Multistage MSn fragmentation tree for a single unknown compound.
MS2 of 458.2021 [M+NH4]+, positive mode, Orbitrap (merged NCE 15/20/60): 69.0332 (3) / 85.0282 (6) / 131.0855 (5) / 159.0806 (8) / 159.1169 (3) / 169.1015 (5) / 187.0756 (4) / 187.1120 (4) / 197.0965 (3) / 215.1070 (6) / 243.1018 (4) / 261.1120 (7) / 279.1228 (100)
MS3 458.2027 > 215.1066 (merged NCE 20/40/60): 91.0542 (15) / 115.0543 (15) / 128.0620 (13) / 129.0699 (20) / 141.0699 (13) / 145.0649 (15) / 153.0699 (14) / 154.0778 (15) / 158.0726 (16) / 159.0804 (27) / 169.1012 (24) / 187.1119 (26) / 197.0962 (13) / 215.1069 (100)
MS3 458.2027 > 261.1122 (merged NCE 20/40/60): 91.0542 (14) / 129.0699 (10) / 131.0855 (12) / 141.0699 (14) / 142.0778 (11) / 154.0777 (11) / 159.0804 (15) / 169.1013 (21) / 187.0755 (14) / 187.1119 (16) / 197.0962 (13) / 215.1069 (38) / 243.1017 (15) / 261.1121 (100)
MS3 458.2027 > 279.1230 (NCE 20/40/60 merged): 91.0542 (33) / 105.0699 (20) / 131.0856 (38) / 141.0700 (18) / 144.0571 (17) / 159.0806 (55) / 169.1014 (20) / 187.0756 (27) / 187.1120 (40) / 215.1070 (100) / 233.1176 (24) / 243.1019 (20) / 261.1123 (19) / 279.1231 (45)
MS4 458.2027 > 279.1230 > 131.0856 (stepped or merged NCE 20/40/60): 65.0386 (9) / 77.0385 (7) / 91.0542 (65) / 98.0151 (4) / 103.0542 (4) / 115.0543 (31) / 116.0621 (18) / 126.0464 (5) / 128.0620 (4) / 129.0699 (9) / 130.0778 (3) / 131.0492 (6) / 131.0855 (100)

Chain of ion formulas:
C21H32NO10+ -(C7H17NO8)-> C14H15O2+
C21H32NO10+ -(C6H15NO6)-> C15H17O4+
C21H32NO10+ -(C6H13NO5)-> C15H19O5+ -(C5H8O5)-> C10H11+
Which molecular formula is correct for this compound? C21H28O10
What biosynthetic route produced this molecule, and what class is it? Terpenoids > Sesquiterpenoids > Guaiane sesquiterpenoids
Which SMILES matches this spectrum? OC1C(CO)OC(OCC2=CC(=O)C3=C(C)CC(O)C4C(C)C(=O)OC4C23)C(O)C1O
Compound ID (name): Cichorioside B
Anyone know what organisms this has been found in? Cichorium intybus, Cichorium endivia, Mulgedium pulchellum and 5 more
